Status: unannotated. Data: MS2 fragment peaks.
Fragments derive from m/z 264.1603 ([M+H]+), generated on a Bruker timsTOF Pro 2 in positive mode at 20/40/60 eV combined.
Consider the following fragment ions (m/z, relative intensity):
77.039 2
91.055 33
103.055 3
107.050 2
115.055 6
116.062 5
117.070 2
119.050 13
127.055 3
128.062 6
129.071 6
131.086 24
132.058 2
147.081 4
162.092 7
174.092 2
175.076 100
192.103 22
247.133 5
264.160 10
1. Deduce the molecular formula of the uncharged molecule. C15H21NO3
2. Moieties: amide; alcohol; benzene ring
3. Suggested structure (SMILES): CC(C)(CO)NC(=O)c1cccc(C2CCOC2)c1
4. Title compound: N-(1-hydroxy-2-methylpropan-2-yl)-3-(oxolan-3-yl)benzamide
